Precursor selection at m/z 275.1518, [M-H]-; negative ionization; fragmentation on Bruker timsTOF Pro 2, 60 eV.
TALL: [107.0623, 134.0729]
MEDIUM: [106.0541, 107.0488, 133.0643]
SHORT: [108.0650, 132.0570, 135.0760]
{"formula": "C14H20N4O2", "groups": "methoxy, urea, pyrimidine", "smiles": "COC1(CNC(=O)Nc2cnc(C3CC3)nc2)CCC1"}
